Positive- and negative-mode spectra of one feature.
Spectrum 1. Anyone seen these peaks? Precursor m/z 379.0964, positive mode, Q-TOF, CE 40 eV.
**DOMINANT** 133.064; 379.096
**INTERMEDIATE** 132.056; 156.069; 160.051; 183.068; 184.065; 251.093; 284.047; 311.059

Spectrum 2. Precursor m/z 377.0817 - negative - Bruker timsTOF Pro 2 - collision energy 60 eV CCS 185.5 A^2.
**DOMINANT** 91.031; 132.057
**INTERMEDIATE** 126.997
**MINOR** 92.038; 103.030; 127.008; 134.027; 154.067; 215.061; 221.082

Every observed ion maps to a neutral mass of 378.0891 from 379.0964 as [M+H]+, 378.0890 from 377.0817 as [M-H]-.
{"formula": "C20H15ClN4O2", "fragments": "from the [M-H]- precursor, 154.067 C11H8N-; 132.057 C7H6N3-; 126.997 C6H4ClO-; 103.030 C6H3N2-", "smiles": "Cc1nnc2ccc(C(=O)Nc3ccccc3Oc3ccccc3Cl)cn12"}
